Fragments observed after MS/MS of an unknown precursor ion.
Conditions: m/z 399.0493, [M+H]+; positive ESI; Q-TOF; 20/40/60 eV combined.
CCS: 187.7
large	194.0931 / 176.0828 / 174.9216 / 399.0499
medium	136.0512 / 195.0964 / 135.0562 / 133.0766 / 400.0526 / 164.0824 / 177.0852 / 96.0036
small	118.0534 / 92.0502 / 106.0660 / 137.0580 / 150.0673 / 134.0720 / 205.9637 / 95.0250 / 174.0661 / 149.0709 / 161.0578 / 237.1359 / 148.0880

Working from [M+H]+: M = 399.0493 - 1.0073 = 398.0420 Da.
The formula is C15H19BrN4O2S (+2.0 ppm, RDBE 8).
Subformula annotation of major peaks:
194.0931 C9H12N3O2+, loss of C6H8BrNS
176.0828 C9H10N3O+, loss of C6H10BrNOS
174.9216 C5H4BrS+, loss of C10H16N4O2
136.0512 C6H6N3O+, loss of C9H14BrNOS
135.0562 C7H7N2O+, loss of C8H13BrN2OS
Hit: 3-[(5-bromothiophen-2-yl)methyl]-3-methyl-1-[1-methyl-3-(oxolan-2-yl)-1H-pyrazol-5-yl]urea, C15H19BrN4O2S, CN(Cc1ccc(Br)s1)C(=O)Nc1cc(C2CCCO2)nn1C
